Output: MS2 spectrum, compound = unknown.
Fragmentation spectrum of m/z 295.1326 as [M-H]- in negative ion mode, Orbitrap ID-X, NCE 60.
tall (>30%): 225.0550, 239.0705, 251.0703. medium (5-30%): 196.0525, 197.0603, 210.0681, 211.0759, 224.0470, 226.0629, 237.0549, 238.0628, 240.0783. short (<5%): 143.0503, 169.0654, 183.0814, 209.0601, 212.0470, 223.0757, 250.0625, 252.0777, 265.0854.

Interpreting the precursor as [M-H]- gives M = 295.1326 + 1.0073, i.e. 296.1399 Da.
Entry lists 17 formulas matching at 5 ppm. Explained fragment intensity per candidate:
C9H18F2N6O3 -3.3 ppm, 90%
C17H22F2S -3.9 ppm, 81%
C19H20O3 -4.6 ppm, 100%
Best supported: C19H20O3, mass error -4.6 ppm, RDBE 10.
Peak-by-peak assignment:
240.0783 C15H12O3-, loss of C4H7
239.0705 C15H11O3-, loss of butene (C4H8)
226.0629 C14H10O3-, loss of C5H9
225.0550 C14H9O3-, loss of C5H10
224.0470 C14H8O3-, loss of C5H11
211.0759 C14H11O2-, loss of C5H8O
210.0681 C14H10O2-, loss of C5H9O
197.0603 C13H9O2-, loss of C6H10O
196.0525 C13H8O2-, loss of C6H11O
Substructures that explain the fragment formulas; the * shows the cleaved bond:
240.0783 *Cc1c(O)cc2oc3cc(C)cc(O)c3c2c1C
239.0705 *Cc1c(O)cc2oc3cc(C)cc(O)c3c2c1C
226.0629 *c1c(O)cc2oc3cc(C)cc(O)c3c2c1C
225.0550 *c1c(O)cc2oc3cc(C)cc(O)c3c2c1C
So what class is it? Organoheterocyclic compounds > Benzofurans > Dibenzofurans
Pretty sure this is CC(C)=CCc1c(O)cc2oc3cc(C)cc(O)c3c2c1C - formula checks out as C19H20O3.
